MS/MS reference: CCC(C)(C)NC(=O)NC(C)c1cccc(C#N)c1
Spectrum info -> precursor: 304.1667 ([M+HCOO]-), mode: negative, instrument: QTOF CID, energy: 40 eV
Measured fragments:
Strong (30-100%): m/z 102.0343 [C7H4N-]
Medium (5-30%): m/z 156.0332 [C9H4N2O-], 171.0591
Ion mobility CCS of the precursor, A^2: 176.7
